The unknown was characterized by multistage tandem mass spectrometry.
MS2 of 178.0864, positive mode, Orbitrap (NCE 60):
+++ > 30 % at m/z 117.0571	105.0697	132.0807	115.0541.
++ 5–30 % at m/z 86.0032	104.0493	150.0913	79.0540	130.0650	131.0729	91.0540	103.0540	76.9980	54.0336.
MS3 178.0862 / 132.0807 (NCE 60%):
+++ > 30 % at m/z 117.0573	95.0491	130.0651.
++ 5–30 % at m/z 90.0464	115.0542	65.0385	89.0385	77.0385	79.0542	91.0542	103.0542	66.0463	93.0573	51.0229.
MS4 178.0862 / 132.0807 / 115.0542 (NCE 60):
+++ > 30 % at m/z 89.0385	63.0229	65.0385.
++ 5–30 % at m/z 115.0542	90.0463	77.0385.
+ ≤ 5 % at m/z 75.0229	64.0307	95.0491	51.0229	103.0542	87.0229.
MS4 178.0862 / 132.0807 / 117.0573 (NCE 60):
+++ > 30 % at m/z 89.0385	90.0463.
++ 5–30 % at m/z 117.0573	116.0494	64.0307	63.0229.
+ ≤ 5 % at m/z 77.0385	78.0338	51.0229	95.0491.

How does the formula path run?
C10H12NO2+, minus CH2O2 gives C9H10N+, minus H3N gives C9H7+
C10H12NO2+, minus CH2O2 gives C9H10N+, minus CH3 gives C8H7N+
1. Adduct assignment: [M+H]+
2. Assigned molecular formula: C10H11NO2
3. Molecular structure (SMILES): O=C(O)c1ccc2c(n1)CCCC2
